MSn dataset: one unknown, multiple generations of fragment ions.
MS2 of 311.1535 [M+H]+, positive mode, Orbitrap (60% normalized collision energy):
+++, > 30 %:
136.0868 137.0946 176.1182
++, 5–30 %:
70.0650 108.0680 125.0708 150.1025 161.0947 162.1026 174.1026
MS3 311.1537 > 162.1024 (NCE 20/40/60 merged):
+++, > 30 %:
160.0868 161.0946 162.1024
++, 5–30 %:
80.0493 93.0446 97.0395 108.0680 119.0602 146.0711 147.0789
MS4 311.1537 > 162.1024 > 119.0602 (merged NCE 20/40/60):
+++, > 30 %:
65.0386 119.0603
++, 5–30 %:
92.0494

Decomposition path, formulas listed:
C14H23N4O2S+ -(C5H11NO2S)-> C9H12N3+ -(C2H5N)-> C7H7N2+
formula	C14H22N4O2S
name	N-[1-(4,6-dimethylpyrimidin-2-yl)pyrrolidin-3-yl]-N-methylcyclopropanesulfonamide
smiles	Cc1cc(C)nc(N2CCC(N(C)S(=O)(=O)C3CC3)C2)n1
